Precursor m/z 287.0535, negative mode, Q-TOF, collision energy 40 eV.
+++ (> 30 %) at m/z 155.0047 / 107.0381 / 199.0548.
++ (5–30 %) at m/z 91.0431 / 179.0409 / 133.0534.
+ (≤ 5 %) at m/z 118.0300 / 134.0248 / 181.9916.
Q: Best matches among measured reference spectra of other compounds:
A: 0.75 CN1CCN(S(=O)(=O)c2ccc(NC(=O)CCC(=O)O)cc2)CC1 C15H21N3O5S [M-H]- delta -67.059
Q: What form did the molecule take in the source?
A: [M-H]-
Q: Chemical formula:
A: C11H16N2O3S2
Q: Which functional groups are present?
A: amide; sulfonamide; thioether; benzene ring
Q: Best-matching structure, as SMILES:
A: N(C)(C)S(=O)(=O)c1ccc(NC(=O)CSC)cc1
